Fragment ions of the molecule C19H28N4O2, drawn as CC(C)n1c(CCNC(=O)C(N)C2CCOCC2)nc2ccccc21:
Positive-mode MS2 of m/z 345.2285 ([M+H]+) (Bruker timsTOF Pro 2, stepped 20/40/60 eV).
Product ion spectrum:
n,Peak m/z,rel_int,assignment
1,345.2295,100,C19H29N4O2+
2,204.1505,27,C12H18N3+
3,187.1240,30,C12H15N2+
4,175.1237,5,C11H15N2+
5,172.0881,4,C10H10N3+
6,162.1035,14,C9H12N3+
7,145.0768,59,C9H9N2+
8,133.0767,33,C8H9N2+
9,132.0687,3,C8H8N2+
10,114.0918,4,C6H12NO+
11,97.0652,9,C6H9O+
12,92.0498,5,C6H6N+
